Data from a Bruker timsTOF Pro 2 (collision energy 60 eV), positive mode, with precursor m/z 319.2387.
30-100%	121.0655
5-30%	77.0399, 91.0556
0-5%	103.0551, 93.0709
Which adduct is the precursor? [M+H]+
Molecule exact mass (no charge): 318.2307
Proposed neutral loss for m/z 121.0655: C11H22N2O
Diagnostic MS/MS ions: 91.0556 = benzyl/tropylium, 77.0399 = phenyl
What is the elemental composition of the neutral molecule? C19H30N2O2
Key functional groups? amide, tertiary amine, benzene ring, piperidine
Proposed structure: CCCOc1ccc(CNC(=O)C2CCN(C)C(C)C2)c(C)c1
